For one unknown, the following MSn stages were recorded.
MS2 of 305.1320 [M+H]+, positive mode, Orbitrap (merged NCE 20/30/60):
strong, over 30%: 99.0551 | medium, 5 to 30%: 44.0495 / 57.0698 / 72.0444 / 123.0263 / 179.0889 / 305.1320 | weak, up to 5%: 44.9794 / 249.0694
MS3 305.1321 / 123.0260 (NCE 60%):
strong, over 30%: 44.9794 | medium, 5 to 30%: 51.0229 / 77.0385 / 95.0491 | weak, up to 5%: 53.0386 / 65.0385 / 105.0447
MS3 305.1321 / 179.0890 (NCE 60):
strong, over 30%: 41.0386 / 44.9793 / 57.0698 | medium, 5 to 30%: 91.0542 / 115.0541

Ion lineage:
C16H21N2O2S+, minus C9H14N2O2 gives C7H7S+
C16H21N2O2S+, minus C5H6N2O2 gives C11H15S+
Q: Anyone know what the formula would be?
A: C16H20N2O2S
Q: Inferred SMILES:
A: N(C(=O)CSc1ccc(C(C)(C)C)cc1)c1cc(C)on1
